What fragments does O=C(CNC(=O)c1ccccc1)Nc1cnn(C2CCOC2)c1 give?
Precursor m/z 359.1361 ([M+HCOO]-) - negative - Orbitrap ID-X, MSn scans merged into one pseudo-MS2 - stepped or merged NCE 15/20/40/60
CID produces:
313.1304	100	C16H17N4O3-
160.0402	30	C9H6NO2-
108.0203	13	C4H2N3O-
116.0505	12	C8H6N-
134.0611	6	C8H8NO-
120.0454	6	C7H6NO-
81.0331	6	C3H3N3-
41.9983	5	CNO-
235.0833	3	C10H11N4O3-
215.0698	3
132.0454	2	C8H6NO-
153.0668	2
83.0249	2	C3H3N2O-
